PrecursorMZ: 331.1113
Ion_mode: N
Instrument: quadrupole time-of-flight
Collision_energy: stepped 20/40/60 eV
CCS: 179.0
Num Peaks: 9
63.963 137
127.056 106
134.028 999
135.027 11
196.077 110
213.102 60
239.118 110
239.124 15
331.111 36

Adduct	[M-H]-
Formula	C17H20N2O3S
Smiles	CC(NC(=O)N1CCS(=O)(=O)CC1)c1cccc2ccccc12
Name	N-[1-(naphthalen-1-yl)ethyl]-1,1-dioxo-1lambda6-thiomorpholine-4-carboxamide
